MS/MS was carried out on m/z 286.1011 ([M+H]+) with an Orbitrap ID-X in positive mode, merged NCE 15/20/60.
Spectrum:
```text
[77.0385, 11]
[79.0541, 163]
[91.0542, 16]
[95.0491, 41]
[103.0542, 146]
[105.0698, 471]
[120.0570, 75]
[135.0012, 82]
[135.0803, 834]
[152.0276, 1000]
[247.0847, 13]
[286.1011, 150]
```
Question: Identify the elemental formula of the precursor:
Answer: C15H16N3OS+
Question: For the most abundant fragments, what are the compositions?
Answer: 152.0276 C6H6N3S+, 135.0803 C9H11O+, 135.0012 C6H3N2S+, 120.0570 C8H8O+, 105.0698 C8H9+, 103.0542 C8H7+, 95.0491 C6H7O+, 79.0541 C6H7+
Question: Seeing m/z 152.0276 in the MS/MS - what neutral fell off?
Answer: C9H10O
Question: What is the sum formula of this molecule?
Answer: C15H15N3OS
Question: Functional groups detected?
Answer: methoxy, aniline nitrogen, benzene ring, thiophene, pyrimidine
Question: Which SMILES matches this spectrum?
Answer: COc1ccc(C(C)Nc2ncnc3sccc23)cc1
